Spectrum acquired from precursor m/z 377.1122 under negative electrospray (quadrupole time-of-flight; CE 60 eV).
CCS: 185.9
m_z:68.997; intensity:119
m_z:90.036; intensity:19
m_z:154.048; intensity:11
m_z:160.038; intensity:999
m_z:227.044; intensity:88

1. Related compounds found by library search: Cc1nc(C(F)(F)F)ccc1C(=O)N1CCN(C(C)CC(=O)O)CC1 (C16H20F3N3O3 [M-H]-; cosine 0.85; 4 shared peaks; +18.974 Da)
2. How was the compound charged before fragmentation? [M-H]-
3. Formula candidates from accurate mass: C19H17F3N2O3 (+0.9 ppm), C15H29Cl2FO3S (-1.0 ppm), C24H20ClFO (+2.1 ppm), C17H25F2O3PS (-9.3 ppm), C18H25ClF2O2S (-9.8 ppm); 140 CHNOPSFCl formulas within 10 ppm
4. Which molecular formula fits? C19H17F3N2O3
5. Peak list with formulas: 227.044 C10H6F3N2O-; 160.038 C7H5F3N-; 68.997 C3HO2-
6. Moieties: carboxylic acid; amide; benzene ring; pyridine; pyrrolidine; trifluoromethyl
7. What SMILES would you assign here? Cc1nc(C(F)(F)F)ccc1C(=O)N1C(C(=O)O)CCC1c1ccccc1
8. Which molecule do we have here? (5S)-1-[2-methyl-6-(trifluoromethyl)pyridine-3-carbonyl]-5-phenylpyrrolidine-2-carboxylic acid
